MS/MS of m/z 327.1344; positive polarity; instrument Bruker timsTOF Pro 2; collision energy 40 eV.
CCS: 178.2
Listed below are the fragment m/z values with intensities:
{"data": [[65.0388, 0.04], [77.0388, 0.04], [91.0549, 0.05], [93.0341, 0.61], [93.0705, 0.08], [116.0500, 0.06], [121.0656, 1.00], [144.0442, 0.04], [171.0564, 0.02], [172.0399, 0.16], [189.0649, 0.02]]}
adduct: [M+H]+
formula: C18H18N2O4
smiles: O=C(NC1C2CCC(C2)C1C(=O)O)c1coc(-c2ccccc2)n1
